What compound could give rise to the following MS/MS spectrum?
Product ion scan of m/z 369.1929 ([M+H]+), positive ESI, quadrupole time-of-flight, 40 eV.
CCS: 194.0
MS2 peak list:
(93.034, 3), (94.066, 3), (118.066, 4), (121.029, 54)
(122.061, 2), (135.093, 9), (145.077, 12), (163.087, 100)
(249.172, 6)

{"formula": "C20H24N4O3", "smiles": "Cc1ncc(C(=O)N2CCN(C(=O)c3ccc(O)cc3)CC2)c(C(C)C)n1"}
